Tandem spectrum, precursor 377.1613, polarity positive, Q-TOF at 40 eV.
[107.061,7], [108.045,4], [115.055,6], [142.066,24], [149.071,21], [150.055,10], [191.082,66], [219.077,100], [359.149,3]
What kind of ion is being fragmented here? [M+H]+
State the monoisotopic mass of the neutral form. 376.1535
Possible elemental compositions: C13H22ClFN8O2 (+0.5 ppm), C21H20N4O3 (+1.3 ppm), C13H30ClN2O6P (+2.7 ppm), C15H22F2N4O5 (-4.8 ppm), C18H21F5N2O (-9.0 ppm); 102 CHNOPSFCl formulas within 10 ppm
What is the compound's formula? C21H20N4O3
Structure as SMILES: CC(=O)Nc1cc(NC(C)=O)cc(C(=O)NCc2nccc3ccccc23)c1
